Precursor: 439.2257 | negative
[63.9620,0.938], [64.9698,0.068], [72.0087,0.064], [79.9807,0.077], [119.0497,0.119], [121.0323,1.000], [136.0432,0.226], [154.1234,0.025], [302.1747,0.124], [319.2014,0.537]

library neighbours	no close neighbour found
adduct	[M-H]-
candidate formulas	C21H39F2O3PS (+0.9 ppm), C15H30F6N6O2 (-1.1 ppm), C25H33ClN4O (-3.0 ppm), C22H36N2O5S (-3.4 ppm); 56 CHNOPSFCl formulas within 5 ppm
formula	C22H36N2O5S
precursor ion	C22H35N2O5S-
fragments	319.2014 C18H27N2O3-; 302.1747 C18H24NO3-; 136.0432 C4H10NO2S-; 121.0323 C4H9O2S-; 119.0497 C8H7O-; 79.9807 H2NO2S-; 64.9698 HO2S-; 63.9620 O2S-
groups	carboxylic acid; secondary amine; sulfonamide; benzene ring; piperidine
smiles	CCCCS(=O)(=O)NC(Cc1ccc(OCCCCC2CCNCC2)cc1)C(=O)O
name	tirofiban
instrument	Orbitrap ID-X
collision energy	NCE 45
